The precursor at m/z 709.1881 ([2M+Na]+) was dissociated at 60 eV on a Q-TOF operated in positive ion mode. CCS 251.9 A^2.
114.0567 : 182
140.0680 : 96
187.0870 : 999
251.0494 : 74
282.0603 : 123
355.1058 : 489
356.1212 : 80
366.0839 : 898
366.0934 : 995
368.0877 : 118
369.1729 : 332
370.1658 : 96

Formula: C17H17N3O3S
Groups: amide, aniline nitrogen, sulfonamide, benzene ring, indole
Smiles: [nH]1ccc2cccc(C(=O)NCCS(=O)(=O)Nc3ccccc3)c12
